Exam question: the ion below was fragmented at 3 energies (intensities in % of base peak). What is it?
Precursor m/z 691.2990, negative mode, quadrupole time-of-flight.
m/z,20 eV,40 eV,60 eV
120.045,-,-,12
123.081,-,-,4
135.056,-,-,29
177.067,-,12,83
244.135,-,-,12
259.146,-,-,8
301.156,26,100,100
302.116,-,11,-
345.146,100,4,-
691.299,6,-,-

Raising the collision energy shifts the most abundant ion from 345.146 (C18H21N2O5-) to 301.156 (C17H21N2O3-).
Q: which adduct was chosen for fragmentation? [2M-H]-
Proposed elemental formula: C18H22N2O5
Assigned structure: CN1C(=O)COc2ccc(NC(=O)C3(C(=O)O)C(C)(C)C3(C)C)cc21
